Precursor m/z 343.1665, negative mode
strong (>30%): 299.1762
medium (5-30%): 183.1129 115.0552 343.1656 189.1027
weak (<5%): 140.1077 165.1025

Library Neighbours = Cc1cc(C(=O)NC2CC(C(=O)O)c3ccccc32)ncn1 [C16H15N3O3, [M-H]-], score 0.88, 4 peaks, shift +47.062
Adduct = [M-H]-
Formula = C19H24N2O4
Fragments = 299.1762 C18H23N2O2-, 183.1129 C9H15N2O2-, 115.0552 C9H7-
Groups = carboxylic acid, amide, lactam, benzene ring
Smiles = O=C(CN1CCCCCCC1=O)NC1CC(C(=O)O)c2ccccc21
Instrument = Bruker timsTOF Pro 2
Collision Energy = stepped 20/40/60 eV
Ccs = 190.8
